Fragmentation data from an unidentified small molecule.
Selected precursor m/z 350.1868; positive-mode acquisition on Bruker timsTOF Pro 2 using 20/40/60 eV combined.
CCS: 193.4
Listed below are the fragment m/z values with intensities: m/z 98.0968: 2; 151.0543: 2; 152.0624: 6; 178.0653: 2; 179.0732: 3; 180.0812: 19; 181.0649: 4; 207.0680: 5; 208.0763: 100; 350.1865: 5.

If [M+H]+ is correct, the neutral compound is 350.1868 - 1.0073 = 349.1795 Da.
Exam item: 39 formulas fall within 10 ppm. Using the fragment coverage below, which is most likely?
C12H25FN7O2P +1.1 ppm, 94%
C21H23N3O2 +1.4 ppm, 100%
C13H24F5N3O2 +1.9 ppm, 77%
C11H21F2N9O2 +2.6 ppm, 95%
With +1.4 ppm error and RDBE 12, C21H23N3O2 fits the fragments better than the alternatives.
Key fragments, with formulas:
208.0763 C14H10NO+, loss of C7H14N2O
207.0680 C14H9NO+, loss of C7H15N2O
180.0812 C13H10N+, loss of C8H14N2O2
Cleaved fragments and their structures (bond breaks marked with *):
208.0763 *C(c1cccnc1)c1cc2ccccc2o1
207.0680 *C(c1cccnc1)c1cc2ccccc2o1
The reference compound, CCN(CC(=O)NC(c1cccnc1)c1cc2ccccc2o1)C1CC1, has the formula C21H23N3O2.
